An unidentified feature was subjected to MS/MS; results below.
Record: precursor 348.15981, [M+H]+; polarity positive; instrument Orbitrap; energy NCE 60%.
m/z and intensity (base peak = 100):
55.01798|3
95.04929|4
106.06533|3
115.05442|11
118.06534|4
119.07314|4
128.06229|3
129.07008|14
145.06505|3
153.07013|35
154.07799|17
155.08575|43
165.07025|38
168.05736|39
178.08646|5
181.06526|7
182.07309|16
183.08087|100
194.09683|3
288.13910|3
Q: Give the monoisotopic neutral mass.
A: 347.1521
Q: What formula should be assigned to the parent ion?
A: C22H22NO3+
Q: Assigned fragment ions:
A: 183.08087 C13H11O+; 182.07309 C13H10O+; 168.05736 C12H8O+; 165.07025 C13H9+; 155.08575 C12H11+; 154.07799 C12H10+; 153.07013 C12H9+; 115.05442 C9H7+
Q: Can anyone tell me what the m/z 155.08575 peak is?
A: C12H11+
Q: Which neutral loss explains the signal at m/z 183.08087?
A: C9H11NO2
Q: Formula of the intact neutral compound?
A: C22H21NO3
Q: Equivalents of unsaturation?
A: 13
Q: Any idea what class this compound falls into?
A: Benzene and substituted derivatives / Phenylmethylamines
Q: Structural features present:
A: carboxylic acid, aniline nitrogen, benzene ring
Q: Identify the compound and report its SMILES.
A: O=C(O)CCc1ccc(NCc2cccc(Oc3ccccc3)c2)cc1
